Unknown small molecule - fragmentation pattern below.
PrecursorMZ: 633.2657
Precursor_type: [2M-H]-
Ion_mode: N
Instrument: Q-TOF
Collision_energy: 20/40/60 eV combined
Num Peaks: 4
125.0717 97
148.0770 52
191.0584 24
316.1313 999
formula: C16H19N3O4
smiles: Cc1nn(C)c(C)c1OCC(=O)NCc1cccc(C(=O)O)c1
